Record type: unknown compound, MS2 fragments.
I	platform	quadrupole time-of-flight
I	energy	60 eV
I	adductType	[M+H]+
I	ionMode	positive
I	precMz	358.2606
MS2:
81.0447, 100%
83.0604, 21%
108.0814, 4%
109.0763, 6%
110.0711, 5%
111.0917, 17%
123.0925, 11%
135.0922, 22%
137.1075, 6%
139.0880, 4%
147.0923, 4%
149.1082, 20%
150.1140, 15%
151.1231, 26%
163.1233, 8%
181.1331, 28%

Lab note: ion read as [M+H]+, so M = 358.2606 - 1.0073 = 357.2533 Da.
Even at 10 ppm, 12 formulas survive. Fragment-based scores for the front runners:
C20H31N5O +1.3 ppm, 100%
C17H32FN5O2 -1.9 ppm, 99%
C18H36N3O2P -3.3 ppm, 99%
C19H36ClN3O -3.8 ppm, 82%
C17H35N5OS -8.1 ppm, 99%
With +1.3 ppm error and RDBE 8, C20H31N5O fits the fragments better than the alternatives.
Going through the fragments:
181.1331 C10H17N2O+, loss of C10H15N3
151.1231 C9H15N2+, loss of C11H17N3O
149.1082 C9H13N2+, loss of C11H19N3O
135.0922 C8H11N2+, loss of C12H21N3O
111.0917 C6H11N2+, loss of C14H21N3O
83.0604 C4H7N2+, loss of C16H25N3O
81.0447 C4H5N2+, loss of C16H27N3O
What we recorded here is [(1-cyclopentyl-1H-pyrazol-5-yl)methyl]({[(2S,3R)-2-(1,3,5-trimethyl-1H-pyrazol-4-yl)oxolan-3-yl]methyl})amine, with formula C20H31N5O and SMILES Cc1nn(C)c(C)c1C1OCCC1CNCc1ccnn1C1CCCC1.
